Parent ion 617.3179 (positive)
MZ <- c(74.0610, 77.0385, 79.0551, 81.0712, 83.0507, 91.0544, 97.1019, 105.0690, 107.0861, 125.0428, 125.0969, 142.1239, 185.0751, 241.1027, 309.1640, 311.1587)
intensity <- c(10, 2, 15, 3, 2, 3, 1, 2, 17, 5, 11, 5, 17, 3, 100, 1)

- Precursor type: [2M+H]+
- Molecular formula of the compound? C16H24N2O2S
- Formula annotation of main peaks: 185.0751 C8H13N2OS+, 125.0969 C8H13O+, 107.0861 C8H11+, 79.0551 C6H7+, 74.0610 C3H8NO+
- Compound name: 1-(2-cyclopropyloxan-4-yl)-3-[2-(thiophen-3-yl)propyl]urea
- Structure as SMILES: CC(CNC(=O)NC1CCOC(C2CC2)C1)c1ccsc1
- Which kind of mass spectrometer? Bruker timsTOF Pro 2
- CE: 20/40/60 eV combined
- CCS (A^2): 254.1
